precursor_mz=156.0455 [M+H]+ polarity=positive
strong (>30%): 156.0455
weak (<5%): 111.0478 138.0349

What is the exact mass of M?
155.0383
Which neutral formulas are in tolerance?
C7H6FNO2 (-0.2 ppm)
Which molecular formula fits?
C7H6FNO2
What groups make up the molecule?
carboxylic acid; pyridine; aryl fluoride
SMILES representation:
O=C(O)Cc1cncc(F)c1
Instrument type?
Orbitrap ID-X
Collision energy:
NCE 20
